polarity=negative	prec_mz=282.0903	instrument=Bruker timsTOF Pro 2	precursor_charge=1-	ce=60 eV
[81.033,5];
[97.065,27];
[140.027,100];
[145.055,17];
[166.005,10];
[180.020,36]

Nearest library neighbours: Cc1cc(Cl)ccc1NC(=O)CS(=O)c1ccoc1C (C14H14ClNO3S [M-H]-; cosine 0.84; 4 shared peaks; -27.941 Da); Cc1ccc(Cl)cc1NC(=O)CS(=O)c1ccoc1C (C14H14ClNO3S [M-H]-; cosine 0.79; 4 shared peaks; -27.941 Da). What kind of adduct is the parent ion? [M-H]-. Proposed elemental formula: C14H18ClNO3. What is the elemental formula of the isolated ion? C14H17ClNO3-. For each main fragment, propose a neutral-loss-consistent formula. 180.020 C9H7ClNO-, 166.005 C8H5ClNO-, 145.055 C9H7NO-, 140.027 C7H7ClN-, 97.065 C6H9O-, 81.033 C5H5O-. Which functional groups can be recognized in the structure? carboxylic acid; amide; benzene ring; aryl chloride. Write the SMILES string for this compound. Cc1ccc(NC(=O)CC(C)(C)CC(=O)O)cc1Cl.
